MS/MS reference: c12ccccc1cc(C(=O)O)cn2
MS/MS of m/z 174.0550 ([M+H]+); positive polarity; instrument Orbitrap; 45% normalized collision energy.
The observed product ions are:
>30% at m/z 146.0598 [C9H8NO+]; 130.0649 [C9H8N+]; 174.0550 [C10H8NO2+]; 128.0492 [C9H6N+].
5-30% at m/z 103.0538.
<5% at m/z 95.0488.
